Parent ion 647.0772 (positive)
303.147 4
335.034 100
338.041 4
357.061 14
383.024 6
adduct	[2M+Na]+
formula	C12H13ClN4O2S
instrument	Bruker timsTOF Pro 2
collision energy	20 eV
ccs	242.5
